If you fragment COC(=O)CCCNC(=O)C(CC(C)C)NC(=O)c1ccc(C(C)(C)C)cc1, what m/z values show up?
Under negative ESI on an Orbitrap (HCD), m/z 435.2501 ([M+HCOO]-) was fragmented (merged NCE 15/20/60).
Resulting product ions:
272.1637=100% 84.0447=43% 44.9976=25%(CHO2-) 389.2424=25% 172.1119=5% 82.0654=5% 41.9980=4%(CNO-) 231.0580=4%
